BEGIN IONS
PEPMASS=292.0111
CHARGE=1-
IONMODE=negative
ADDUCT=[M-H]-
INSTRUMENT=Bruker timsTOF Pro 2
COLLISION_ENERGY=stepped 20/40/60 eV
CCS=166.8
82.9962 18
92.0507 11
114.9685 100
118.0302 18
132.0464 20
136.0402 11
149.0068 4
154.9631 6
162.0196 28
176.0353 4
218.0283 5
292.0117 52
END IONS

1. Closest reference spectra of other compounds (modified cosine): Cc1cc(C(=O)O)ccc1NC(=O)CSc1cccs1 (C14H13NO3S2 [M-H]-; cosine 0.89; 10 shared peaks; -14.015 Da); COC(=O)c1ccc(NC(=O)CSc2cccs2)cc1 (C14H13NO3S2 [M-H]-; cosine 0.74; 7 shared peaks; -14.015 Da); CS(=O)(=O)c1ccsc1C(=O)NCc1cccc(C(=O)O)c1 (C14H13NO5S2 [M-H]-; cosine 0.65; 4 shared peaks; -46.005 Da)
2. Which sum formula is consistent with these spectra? C13H11NO3S2
3. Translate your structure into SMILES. O=C(CSc1cccs1)Nc1ccc(C(=O)O)cc1
